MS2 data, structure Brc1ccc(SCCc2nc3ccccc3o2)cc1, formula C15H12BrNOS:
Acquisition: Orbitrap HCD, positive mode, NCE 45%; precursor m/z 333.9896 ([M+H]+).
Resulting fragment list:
> (44.9795 2)
> (122.0186 53)
> (146.0602 100)
> (147.0680 7)
> (178.0324 10)
> (186.9215 4)
> (200.9373 25)
> (214.9525 2)
> (333.9896 3)
